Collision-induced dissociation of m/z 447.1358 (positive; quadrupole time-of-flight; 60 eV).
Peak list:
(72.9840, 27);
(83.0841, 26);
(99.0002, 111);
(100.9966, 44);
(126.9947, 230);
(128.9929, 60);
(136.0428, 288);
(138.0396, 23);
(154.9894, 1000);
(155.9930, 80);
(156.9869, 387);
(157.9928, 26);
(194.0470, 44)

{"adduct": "[M+NH4]+", "formula": "C19H24ClNO6S", "smiles": "C1C(N(C(=O)COC(=O)c2cc(Cl)ccc2O)C2CCCCC2)CCS1(=O)=O"}
